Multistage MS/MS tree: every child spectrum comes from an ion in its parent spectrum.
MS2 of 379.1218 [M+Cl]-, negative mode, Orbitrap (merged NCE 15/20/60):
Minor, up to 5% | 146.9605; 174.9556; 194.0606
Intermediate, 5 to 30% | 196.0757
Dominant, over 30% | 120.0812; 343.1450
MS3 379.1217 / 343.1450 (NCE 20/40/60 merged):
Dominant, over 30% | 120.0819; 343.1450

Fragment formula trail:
C22H20ClN2O2-, minus ClH gives C22H19N2O2-
FORMULA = C22H20N2O2
SMILES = Cc1cccc(C)c1NC(=O)c1ccccc1NC(=O)c1ccccc1
